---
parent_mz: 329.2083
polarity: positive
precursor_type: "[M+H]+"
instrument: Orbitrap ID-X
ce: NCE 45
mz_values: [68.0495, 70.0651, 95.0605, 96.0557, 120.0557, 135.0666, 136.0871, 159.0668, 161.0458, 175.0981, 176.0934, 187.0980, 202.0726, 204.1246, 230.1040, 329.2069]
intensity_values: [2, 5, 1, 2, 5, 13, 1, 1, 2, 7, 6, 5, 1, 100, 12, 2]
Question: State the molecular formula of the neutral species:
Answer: C17H24N6O
Question: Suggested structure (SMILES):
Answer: CC1CCCC1NC(=O)N1CCC(Nc2ccc3nccn3n2)C1
